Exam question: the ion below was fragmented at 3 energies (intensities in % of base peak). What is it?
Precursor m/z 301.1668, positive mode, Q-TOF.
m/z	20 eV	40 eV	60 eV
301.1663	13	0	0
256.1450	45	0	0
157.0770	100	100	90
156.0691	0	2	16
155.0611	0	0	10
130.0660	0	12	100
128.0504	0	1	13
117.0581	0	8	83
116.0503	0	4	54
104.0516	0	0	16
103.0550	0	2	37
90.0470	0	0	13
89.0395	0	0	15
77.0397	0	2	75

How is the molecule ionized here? [M+H]+
Neutral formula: C16H20N4O2
Can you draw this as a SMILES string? CC1OCCN(Cc2ccn(-c3ccccc3)n2)C1C(N)=O
